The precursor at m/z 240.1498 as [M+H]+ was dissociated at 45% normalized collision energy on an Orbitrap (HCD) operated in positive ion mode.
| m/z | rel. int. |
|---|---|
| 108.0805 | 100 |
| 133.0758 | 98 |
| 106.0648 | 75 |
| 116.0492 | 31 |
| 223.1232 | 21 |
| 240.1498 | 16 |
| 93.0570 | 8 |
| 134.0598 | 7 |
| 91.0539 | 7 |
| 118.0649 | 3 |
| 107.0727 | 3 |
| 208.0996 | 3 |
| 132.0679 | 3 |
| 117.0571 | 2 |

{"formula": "C15H17N3", "class": "Benzenoids > Benzene and substituted derivatives > Toluenes", "smiles": "C(N)(=Nc1ccccc1C)Nc1ccccc1C", "name": "1,3-Di-o-tolylguanidine"}
